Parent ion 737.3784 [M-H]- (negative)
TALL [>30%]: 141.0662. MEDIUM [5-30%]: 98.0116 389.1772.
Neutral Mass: 738.3853
Formula: C40H50N8O6
Class: Amino acids, peptides, and analogues
Smiles: COC(=O)NC(C(=O)N1CCCC1c1ncc(-c2ccc(-c3ccc(-c4cnc(C5CCCN5C(=O)C(NC(=O)OC)C(C)C)[nH]4)cc3)cc2)[nH]1)C(C)C
Name: Daclatasvir
Instrument: Orbitrap ID-X
Collision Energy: NCE 60%
